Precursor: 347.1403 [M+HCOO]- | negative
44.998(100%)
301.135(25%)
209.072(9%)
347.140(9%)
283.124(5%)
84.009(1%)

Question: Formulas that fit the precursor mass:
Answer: C14H23ClF4 (-1.1 ppm), C17H19FN2O2 (-3.2 ppm), C10H24F2N4S2 (+3.5 ppm); 16 CHNOPSFCl formulas within 5 ppm
Question: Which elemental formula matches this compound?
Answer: C17H19FN2O2
Question: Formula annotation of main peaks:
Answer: 301.135 C17H18FN2O2-, 283.124 C17H16FN2O-
Question: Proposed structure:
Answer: Fc1ccc(CNC(=O)NCC(O)Cc2ccccc2)cc1
Question: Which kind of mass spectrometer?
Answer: Orbitrap ID-X
Question: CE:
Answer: NCE 15
